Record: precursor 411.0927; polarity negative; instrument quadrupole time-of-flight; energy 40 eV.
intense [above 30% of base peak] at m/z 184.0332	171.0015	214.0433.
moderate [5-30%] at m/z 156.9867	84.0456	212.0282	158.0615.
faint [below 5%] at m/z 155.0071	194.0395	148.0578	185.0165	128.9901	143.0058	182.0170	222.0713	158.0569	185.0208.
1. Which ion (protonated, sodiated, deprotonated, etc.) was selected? [M+HCOO]-
2. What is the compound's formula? C18H17ClF2N2O2
3. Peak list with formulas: 212.0282 C10H8ClFNO-, 184.0332 C9H8ClFN-, 158.0615 C10H8NO-, 156.9867 C7H3ClFO-, 84.0456 C4H6NO-
4. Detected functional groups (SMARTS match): urea; benzene ring; morpholine; aryl fluoride; aryl chloride
5. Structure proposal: c1ccc(F)c(CNC(=O)N2CCOC(c3ccc(F)c(Cl)c3)C2)c1
